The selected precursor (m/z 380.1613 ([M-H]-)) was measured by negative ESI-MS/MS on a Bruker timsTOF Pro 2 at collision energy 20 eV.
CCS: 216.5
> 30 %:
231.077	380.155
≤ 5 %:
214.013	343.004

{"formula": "C21H23N3O4", "precursor_ion": "C21H22N3O4-", "fragments": "231.077 C12H11N2O3-", "groups": "amide; lactam; benzene ring; pyridine", "smiles": "CCOc1ccc(N2CC(C(=O)Nc3cnc4c(c3)COCC4)CC2=O)cc1"}
